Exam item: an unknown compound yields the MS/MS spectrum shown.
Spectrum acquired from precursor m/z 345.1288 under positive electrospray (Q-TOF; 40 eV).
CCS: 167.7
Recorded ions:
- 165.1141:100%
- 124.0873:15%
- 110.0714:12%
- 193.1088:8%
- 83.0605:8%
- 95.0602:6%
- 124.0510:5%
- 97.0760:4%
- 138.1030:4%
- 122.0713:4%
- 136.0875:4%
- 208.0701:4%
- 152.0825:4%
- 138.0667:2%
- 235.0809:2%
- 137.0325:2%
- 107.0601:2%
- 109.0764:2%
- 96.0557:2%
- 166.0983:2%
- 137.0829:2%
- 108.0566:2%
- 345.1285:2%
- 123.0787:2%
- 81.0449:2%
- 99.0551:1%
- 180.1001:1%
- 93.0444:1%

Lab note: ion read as [M+H]+, so M = 345.1288 - 1.0073 = 344.1215 Da.
formula_candidates=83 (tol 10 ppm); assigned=C13H15F3N6O2; error=+1.9 ppm; rdbe=8
Fragment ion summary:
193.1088 C9H13N4O+, loss of C4H3F3N2O
124.0873 C6H10N3+, loss of C7H6F3N3O2
124.0510 C5H6N3O+, loss of C8H10F3N3O
110.0714 C5H8N3+, loss of C8H8F3N3O2
97.0760 C5H9N2+, loss of C8H7F3N4O2
95.0602 C5H7N2+, loss of C8H9F3N4O2
83.0605 C4H7N2+, loss of C9H9F3N4O2
Fragment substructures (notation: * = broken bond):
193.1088 *CN1CCN(c2cnn(C)c2)C(=O)C1
124.0873 *CCN(*)c1cnn(C)c1
124.0510 *C(=O)N(*)c1cnn(C)c1
110.0714 *CN(*)c1cnn(C)c1
Everything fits Cn1cc(N2CCN(Cc3nc(CC(F)(F)F)no3)CC2=O)cn1, a C13H15F3N6O2 molecule.
